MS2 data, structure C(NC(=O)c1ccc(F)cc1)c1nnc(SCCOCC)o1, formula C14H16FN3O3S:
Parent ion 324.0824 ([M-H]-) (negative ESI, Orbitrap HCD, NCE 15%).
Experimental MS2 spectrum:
41.9979 100
173.0376 54
105.0371 16
176.0377 2
324.0800 2
